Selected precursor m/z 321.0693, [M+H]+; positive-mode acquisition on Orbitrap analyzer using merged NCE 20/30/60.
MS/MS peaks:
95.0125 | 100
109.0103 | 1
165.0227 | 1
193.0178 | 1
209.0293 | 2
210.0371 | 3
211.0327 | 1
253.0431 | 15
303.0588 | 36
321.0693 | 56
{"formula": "C18H12N2O2S", "smiles": "O=C(Nc1ccccc1-c1nc2ccccc2s1)c1ccco1"}
